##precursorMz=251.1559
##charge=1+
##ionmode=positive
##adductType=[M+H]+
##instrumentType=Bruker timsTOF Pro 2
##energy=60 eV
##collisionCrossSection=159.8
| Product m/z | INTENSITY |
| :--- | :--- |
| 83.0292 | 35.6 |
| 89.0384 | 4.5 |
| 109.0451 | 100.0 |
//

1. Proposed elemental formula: C14H19FN2O
2. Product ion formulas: 109.0451 C7H6F+, 89.0384 C7H5+
3. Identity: (2S)-2-amino-N-cyclopropyl-N-[(3-fluorophenyl)methyl]butanamide
4. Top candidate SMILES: CCC(N)C(=O)N(Cc1cccc(F)c1)C1CC1
